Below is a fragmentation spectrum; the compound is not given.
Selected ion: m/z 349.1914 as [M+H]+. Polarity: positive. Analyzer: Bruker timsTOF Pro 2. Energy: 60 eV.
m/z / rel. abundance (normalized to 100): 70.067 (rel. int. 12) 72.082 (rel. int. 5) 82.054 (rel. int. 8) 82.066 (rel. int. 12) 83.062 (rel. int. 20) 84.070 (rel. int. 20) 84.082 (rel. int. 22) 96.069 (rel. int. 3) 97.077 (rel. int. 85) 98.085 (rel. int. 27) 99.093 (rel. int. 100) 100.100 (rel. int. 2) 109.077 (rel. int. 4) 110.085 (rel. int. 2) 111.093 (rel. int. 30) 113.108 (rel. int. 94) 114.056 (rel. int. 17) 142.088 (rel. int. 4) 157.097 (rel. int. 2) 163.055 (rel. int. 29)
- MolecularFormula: C14H28N4O4S
- Which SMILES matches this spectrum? CCOC(=O)C(C)N1CCN(S(=O)(=O)N2CCN(C)CC2)CC1
